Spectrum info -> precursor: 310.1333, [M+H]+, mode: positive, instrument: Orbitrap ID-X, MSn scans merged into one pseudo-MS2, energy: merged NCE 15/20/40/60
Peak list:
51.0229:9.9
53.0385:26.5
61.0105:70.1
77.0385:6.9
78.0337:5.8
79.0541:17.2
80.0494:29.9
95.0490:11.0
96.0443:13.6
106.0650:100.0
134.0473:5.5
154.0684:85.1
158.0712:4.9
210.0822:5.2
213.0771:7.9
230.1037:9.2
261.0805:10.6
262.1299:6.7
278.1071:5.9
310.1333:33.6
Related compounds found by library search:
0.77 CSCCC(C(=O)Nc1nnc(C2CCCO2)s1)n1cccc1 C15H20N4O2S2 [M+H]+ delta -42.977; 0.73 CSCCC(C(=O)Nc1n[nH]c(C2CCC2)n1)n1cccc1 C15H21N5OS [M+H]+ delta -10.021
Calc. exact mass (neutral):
309.1259
Candidate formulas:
C13H19N5O2S (+0.3 ppm), C13H16F5N3 (-1.3 ppm), C12H21ClFN3O3 (+1.5 ppm), C10H17F2N5O4 (+3.8 ppm), C8H19F4N5OS (+4.5 ppm); 15 CHNOPSFCl formulas within 5 ppm
Which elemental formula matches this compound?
C13H19N5O2S
MS2 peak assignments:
261.0805 C12H13N4OS+, 230.1037 C11H12N5O+, 154.0684 C8H12NS+, 106.0650 C7H8N+, 80.0494 C5H6N+, 79.0541 C6H7+, 61.0105 C2H5S+, 51.0229 C4H3+
Notes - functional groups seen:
amide; methoxy; thioether
Proposed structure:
c1ccn(C(CCSC)C(=O)Nc2n[nH]c(COC)n2)c1
